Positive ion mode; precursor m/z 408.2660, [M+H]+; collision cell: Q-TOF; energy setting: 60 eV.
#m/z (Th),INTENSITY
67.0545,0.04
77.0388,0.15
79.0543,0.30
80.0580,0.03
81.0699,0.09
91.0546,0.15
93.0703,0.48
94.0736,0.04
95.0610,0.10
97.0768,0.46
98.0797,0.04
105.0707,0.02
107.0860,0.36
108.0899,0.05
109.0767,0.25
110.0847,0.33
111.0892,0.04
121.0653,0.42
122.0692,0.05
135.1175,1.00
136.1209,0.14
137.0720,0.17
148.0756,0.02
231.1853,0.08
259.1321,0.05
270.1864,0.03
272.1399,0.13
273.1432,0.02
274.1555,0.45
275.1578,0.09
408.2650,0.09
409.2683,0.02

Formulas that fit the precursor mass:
C23H38NO3P (-0.5 ppm), C25H33N3O2 (+3.6 ppm), C15H31F2N9O2 (+4.5 ppm); 39 CHNOPSFCl formulas within 10 ppm
Which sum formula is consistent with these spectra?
C25H33N3O2
Key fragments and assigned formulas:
274.1555 C15H20N3O2+, 135.1175 C10H15+, 121.0653 C8H9O+, 110.0847 C6H10N2+, 107.0860 C8H11+, 97.0768 C5H9N2+, 93.0703 C7H9+, 79.0543 C6H7+
What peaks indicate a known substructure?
91.0546 = benzyl/tropylium; 77.0388 = phenyl
What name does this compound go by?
N-(adamantan-1-yl)-2-(2,4-dimethyl-1H-imidazol-1-yl)-N-[(3-methoxyphenyl)methyl]acetamide
SMILES:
COc1cccc(CN(C(=O)Cn2cc(C)nc2C)C23CC4CC(CC(C4)C2)C3)c1
